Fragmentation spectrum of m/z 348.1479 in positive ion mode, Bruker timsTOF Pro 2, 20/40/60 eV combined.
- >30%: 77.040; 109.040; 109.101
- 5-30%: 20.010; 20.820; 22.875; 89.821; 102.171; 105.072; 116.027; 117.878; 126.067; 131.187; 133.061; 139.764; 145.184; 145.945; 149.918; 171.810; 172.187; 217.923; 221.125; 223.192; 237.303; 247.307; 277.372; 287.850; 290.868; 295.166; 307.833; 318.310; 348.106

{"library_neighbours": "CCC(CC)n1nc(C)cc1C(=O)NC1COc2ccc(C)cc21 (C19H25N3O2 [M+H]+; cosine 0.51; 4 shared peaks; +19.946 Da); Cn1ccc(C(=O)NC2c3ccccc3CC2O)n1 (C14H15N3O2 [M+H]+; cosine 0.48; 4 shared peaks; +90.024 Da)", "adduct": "[M+H]+", "neutral_mass": "347.1401", "formula": "C18H22ClN3O2", "fragments": "109.040 C5H5N2O+; 105.072 C8H9+; 77.040 C6H5+", "diagnostic_ions": "77.040 = phenyl", "smiles": "O=C(NC1CCOc2c(Cl)cccc21)c1cc(C)n(C(C)(C)C)n1", "name": "1-tert-butyl-N-(8-chloro-3,4-dihydro-2H-1-benzopyran-4-yl)-5-methyl-1H-pyrazole-3-carboxamide"}
